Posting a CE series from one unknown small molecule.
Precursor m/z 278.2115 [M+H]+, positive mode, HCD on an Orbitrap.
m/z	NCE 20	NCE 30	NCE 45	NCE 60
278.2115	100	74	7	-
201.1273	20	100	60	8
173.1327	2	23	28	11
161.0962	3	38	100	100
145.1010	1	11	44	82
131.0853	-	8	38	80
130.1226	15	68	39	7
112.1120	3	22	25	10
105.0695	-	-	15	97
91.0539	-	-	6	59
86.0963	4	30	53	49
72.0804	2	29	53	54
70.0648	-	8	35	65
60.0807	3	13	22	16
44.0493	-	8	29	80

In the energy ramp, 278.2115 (C17H28NO2+) starts as the base peak and 161.0962 (C11H13O+) ends as it.
FRAGMENTS: 201.1273 C14H17O+, 173.1327 C13H17+, 161.0962 C11H13O+, 145.1010 C11H13+, 131.0853 C10H11+, 130.1226 C7H16NO+, 112.1120 C7H14N+, 105.0695 C8H9+
FORMULA: C17H27NO2
SMILES: Cc1ccc(OCC(O)C(C)NC(C)C)c2c1CCC2
NAME: Zenidolol
